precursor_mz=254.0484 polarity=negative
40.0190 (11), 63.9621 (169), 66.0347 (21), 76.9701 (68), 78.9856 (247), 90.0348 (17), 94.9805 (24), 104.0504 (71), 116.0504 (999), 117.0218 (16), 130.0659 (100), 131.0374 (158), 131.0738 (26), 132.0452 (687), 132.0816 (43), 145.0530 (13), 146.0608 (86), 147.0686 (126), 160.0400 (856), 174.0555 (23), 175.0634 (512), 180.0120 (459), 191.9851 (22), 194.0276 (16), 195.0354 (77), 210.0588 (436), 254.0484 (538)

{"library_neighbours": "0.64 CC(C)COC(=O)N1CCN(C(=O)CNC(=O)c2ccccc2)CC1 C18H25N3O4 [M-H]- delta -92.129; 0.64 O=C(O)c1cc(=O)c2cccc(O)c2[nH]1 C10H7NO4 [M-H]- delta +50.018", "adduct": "[M-H]-", "formula": "C11H13NO4S", "fragments": "180.0120 C8H6NO2S-, 175.0634 C10H9NO2-, 160.0400 C9H6NO2-, 132.0452 C8H6NO-, 116.0504 C8H6N-", "rdbe": "6", "smiles": "CC1Cc2cc(C(=O)O)ccc2N1S(C)(=O)=O", "instrument": "Orbitrap ID-X, MSn scans merged into one pseudo-MS2", "collision_energy": "merged NCE 20/30/40/60"}
